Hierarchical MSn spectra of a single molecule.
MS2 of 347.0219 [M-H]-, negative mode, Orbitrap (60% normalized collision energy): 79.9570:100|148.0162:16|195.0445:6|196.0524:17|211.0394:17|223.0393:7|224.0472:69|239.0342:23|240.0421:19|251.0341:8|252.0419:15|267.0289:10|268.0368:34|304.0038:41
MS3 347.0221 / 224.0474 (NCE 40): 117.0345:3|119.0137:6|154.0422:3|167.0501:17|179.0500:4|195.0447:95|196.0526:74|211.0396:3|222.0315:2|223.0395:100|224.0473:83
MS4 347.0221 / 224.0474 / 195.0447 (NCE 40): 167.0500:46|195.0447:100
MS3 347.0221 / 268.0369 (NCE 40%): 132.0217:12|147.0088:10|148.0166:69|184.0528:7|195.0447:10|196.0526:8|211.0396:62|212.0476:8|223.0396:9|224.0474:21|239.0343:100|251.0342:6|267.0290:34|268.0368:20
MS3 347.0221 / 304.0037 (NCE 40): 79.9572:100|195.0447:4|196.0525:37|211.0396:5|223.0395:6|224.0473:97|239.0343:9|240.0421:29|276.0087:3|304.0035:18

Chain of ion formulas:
C16H11O7S-, minus C2H3O4S gives C14H8O3-, minus CHO gives C13H7O2-
C16H11O7S-, minus C2H3O gives C14H8O6S-
What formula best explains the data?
C16H12O7S
SMILES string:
COc1ccc(-c2coc3cc(O)ccc3c2=O)cc1S(=O)(=O)O
